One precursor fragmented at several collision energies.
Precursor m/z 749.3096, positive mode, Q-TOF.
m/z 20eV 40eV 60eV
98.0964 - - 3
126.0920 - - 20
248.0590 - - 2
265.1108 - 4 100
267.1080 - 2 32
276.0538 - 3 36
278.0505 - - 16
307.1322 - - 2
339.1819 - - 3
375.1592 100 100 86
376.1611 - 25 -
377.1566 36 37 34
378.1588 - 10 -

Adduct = [2M+H]+
Formula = C19H23ClN4O2
Smiles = CC1CCCCN1C(=O)c1ccc(NCc2noc(C3CC3)n2)cc1Cl
